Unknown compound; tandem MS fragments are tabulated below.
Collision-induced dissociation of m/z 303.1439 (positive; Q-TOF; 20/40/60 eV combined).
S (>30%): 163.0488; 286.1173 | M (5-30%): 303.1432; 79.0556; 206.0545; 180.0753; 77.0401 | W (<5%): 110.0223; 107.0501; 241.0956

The [M+H]+ assignment implies a neutral mass of 303.1439 - 1.0073 = 302.1366 Da.
35 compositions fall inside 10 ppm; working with C13H17F3N4O (+3.9 ppm; RDBE 6).
Product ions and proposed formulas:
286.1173 C13H15F3N3O+, loss of ammonia (H3N)
206.0545 C7H7F3N3O+, loss of C6H11N
180.0753 C6H9F3N3+, loss of C7H9NO
163.0488 C6H6F3N2+, loss of C7H12N2O
Proposed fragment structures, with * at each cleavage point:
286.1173 *C1CC(C(=O)NCc2cc(C(F)(F)F)n(C)n2)C2CC12
206.0545 *C(=O)NCc1cc(C(F)(F)F)n(C)n1
180.0753 *NCc1cc(C(F)(F)F)n(C)n1
163.0488 *Cc1cc(C(F)(F)F)n(C)n1
This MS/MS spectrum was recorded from Cn1nc(CNC(=O)C2CC(N)C3CC23)cc1C(F)(F)F, which has the formula C13H17F3N4O.
